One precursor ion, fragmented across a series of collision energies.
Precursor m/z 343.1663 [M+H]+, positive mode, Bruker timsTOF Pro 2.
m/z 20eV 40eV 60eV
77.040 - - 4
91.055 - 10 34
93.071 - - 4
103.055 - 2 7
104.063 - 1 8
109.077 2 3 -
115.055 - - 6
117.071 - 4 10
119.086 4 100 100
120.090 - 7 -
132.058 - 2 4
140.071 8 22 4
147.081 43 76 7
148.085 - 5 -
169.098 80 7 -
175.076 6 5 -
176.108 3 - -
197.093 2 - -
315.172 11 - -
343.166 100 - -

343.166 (C19H23N2O4+) is most intense at low collision energy but is overtaken by 119.086 (C9H11+) at high collision energy.
FORMULA: C19H22N2O4
SMILES: COCc1cc(C2CN(C(=O)C3Cc4cc(C)c(C)cc4O3)C2)no1
